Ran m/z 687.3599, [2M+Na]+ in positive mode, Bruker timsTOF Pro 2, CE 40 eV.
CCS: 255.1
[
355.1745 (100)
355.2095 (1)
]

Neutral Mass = 332.1848
Formula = C17H24N4O3
Precursor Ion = C34H48N8NaO6+
